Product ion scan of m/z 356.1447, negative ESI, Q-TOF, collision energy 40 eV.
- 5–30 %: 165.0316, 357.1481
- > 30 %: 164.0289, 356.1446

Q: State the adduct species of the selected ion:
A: [M-H]-
Q: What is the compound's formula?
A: C19H23N3O2S
Q: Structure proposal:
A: O=C(CC12CC3CC(CC(O)(C3)C1)C2)Nc1cc(-c2cccs2)n[nH]1
